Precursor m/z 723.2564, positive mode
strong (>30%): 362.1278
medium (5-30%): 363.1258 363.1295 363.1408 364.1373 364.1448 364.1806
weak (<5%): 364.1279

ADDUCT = [2M+H]+
FORMULA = C18H17F2N3O3
INSTRUMENT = Bruker timsTOF Pro 2
COLLISION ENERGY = 20 eV
CCS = 248.8
